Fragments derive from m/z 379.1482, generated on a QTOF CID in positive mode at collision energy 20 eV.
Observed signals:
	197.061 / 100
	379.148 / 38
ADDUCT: [M+H]+
CANDIDATE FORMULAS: C22H22N2O2S (+1.9 ppm), C13H23ClN6O5 (-2.4 ppm), C13H28ClFN2O5S (+4.7 ppm), C12H28FN2O6PS (+5.2 ppm); 126 CHNOPSFCl formulas within 10 ppm
FORMULA: C22H22N2O2S
PRECURSOR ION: C22H23N2O2S+
SMILES: c1cc(C(=O)N2CCC(c3ncc(C)s3)CC2)ccc1Oc1ccccc1
